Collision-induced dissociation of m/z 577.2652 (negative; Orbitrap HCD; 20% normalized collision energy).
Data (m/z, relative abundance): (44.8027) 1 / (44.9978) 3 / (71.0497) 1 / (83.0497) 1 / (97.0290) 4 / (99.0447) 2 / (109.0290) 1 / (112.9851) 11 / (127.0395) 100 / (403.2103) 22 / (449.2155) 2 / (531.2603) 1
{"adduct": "[M+HCOO]-", "formula": "C29H40O9", "smiles": "CC1CC(O)C2(O)OC3CC4(C=O)C(CCC5C4CCC4(C)C(C6=CC(=O)OC6)CCC54O)CC3OC2O1", "main_family": "Apocynaceae"}
